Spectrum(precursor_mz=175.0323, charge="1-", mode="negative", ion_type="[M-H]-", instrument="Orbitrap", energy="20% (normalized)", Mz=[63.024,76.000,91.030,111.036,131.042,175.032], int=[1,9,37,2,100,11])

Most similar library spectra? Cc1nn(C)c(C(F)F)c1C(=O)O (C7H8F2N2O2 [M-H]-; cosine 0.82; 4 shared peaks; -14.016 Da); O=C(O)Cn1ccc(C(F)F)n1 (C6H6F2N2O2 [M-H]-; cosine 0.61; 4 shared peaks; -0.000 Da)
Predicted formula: C6H6F2N2O2
Which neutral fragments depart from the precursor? CO2 (carbon dioxide) to 131.042
Candidate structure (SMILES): OC(=O)c1cn(C)nc1C(F)F
Putative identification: 3-(DIFLUOROMETHYL)-1-METHYL-1H-PYRAZOLE-4-CARBOXYLIC ACID
